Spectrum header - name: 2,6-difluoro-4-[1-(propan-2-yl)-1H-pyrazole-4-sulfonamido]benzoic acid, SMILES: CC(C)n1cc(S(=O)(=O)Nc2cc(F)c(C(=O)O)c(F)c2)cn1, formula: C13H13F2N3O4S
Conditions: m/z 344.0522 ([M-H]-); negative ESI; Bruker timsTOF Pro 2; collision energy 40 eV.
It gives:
300.063:100 "C12H12F2N3O2S-";
127.024:89;
258.016:61 "C9H6F2N3O2S-";
87.012:16;
166.035:13;
190.986:13 "C6H3F2NO2S-";
109.077:11 "C6H9N2-";
344.052:8 "C13H12F2N3O4S-";
228.989:8;
302.006:8 "C10H6F2N3O4S-";
171.014:7;
146.028:6;
129.984:5 "C3H2N2O2S-";
231.004:5;
270.016:4 "C10H6F2N3O2S-";
229.996:4
